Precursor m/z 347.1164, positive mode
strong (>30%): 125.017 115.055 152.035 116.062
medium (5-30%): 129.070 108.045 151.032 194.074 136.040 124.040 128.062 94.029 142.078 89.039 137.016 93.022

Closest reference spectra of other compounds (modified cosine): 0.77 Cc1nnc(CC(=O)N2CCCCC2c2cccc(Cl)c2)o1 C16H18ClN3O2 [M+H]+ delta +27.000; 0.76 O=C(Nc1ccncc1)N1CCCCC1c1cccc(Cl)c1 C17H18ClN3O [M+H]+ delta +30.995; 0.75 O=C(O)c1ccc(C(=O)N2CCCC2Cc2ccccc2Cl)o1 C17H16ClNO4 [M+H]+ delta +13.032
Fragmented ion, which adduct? [M+H]+
Candidate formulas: C18H19ClN2O3 (+2.0 ppm), C16H21ClF2N2S (+2.7 ppm), C14H23ClF3O2P (+4.3 ppm), C16H18ClF3N2O (+9.1 ppm); 92 CHNOPSFCl formulas within 10 ppm
Top-ranked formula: C18H19ClN2O3
Major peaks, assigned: 152.035 C7H6NO3+; 125.017 C7H6Cl+; 115.055 C9H7+
Which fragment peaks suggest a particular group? 125.017 = chlorobenzyl
Groups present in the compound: amide; methoxy; benzene ring; pyridine; piperidine; aryl chloride
Structure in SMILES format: COc1cc(=O)[nH]cc1C(=O)N1CCCCC1c1ccc(Cl)cc1
Can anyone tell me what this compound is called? 5-[2-(4-chlorophenyl)piperidine-1-carbonyl]-4-methoxy-1,2-dihydropyridin-2-one
Instrument: Bruker timsTOF Pro 2
CE: 60 eV
Collision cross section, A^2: 183.0
